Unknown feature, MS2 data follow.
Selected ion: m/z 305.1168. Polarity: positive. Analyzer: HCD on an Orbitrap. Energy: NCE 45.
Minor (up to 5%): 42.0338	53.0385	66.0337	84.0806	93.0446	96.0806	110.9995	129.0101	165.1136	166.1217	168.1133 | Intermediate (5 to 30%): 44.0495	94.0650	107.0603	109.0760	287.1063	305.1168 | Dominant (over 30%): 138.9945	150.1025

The [M+H]+ assignment implies a neutral mass of 305.1168 - 1.0073 = 304.1095 Da.
Accurate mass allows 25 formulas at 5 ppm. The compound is C15H17ClN4O (+1.4 ppm, 9 rings plus double bonds).
Peak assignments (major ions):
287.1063 C15H16ClN4+, loss of water (H2O)
150.1025 C8H12N3+, loss of C7H6ClNO
138.9945 C7H4ClO+, loss of C8H14N4
109.0760 C6H9N2+, loss of C9H9ClN2O
107.0603 C6H7N2+, loss of C9H11ClN2O
94.0650 C6H8N+, loss of C9H10ClN3O
44.0495 C2H6N+, loss of C13H12ClN3O
Annotation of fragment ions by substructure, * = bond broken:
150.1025 *Cc1nc(C)cc(N(C)C)n1
138.9945 *C(=O)c1cccc(Cl)c1
109.0760 *Cc1nc(*)cc(C)n1
107.0603 *Cc1nc(*)cc(C)n1
Confirmed: Cc1cc(N(C)C)nc(CNC(=O)c2cccc(Cl)c2)n1 (C15H17ClN4O).
